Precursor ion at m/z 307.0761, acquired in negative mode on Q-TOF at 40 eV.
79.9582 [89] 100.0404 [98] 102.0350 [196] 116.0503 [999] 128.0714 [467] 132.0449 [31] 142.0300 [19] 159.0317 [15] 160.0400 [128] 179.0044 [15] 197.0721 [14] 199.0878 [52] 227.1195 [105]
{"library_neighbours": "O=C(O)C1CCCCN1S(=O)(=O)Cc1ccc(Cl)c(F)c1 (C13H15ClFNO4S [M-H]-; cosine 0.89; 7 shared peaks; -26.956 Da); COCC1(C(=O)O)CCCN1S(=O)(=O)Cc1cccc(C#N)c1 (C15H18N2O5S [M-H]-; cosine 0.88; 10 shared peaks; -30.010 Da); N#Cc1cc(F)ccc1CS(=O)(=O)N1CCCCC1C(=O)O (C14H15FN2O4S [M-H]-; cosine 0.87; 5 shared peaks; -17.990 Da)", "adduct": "[M-H]-", "candidate_formulas": "C12H10F2N6O2 (+0.2 ppm), C14H16N2O4S (+1.0 ppm), C9H19F3N2O2S2 (-2.0 ppm); 64 CHNOPSFCl formulas within 10 ppm", "formula": "C14H16N2O4S", "fragments": "128.0714 C6H10NO2-, 116.0503 C8H6N-, 102.0350 C7H4N-, 100.0404 C4H6NO2-, 79.9582 O3S-", "smiles": "N#Cc1cccc(CS(=O)(=O)N(CC(=O)O)C2CCC2)c1", "name": "2-[N-cyclobutyl(3-cyanophenyl)methanesulfonamido]acetic acid"}
